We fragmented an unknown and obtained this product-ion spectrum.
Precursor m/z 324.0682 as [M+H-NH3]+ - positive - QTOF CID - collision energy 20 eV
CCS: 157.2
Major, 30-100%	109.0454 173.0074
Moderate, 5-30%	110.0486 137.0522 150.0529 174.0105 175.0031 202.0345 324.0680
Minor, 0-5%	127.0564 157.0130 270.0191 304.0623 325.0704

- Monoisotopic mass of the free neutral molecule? 340.0869
- Give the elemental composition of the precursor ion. C13H14F4NO2S+
- For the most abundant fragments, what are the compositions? 202.0345 C8H9FNO2S+, 173.0074 C7H6FO2S+, 150.0529 C6H7F3N+
- Formula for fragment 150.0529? C6H7F3N+
- The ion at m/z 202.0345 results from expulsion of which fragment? C5H5F3
- What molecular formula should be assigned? C13H16F4N2O2S
- Sum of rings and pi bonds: 5
- Which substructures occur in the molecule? primary amine; sulfonamide; benzene ring; piperidine; trifluoromethyl; aryl fluoride
- Translate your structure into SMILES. Cc1cc(F)cc(S(=O)(=O)N2CC(N)CCC2C(F)(F)F)c1
